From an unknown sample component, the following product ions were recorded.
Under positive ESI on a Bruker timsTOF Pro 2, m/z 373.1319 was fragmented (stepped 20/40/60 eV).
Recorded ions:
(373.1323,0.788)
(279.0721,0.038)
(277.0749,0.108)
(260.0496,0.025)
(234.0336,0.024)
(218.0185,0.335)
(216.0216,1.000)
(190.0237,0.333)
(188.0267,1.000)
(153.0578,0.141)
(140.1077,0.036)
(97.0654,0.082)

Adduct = [M+H]+
Formula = C20H21ClN2O3
Smiles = O=C(c1cc(-c2ccccn2)ccc1Cl)N1CCOC2(CCOCC2)C1
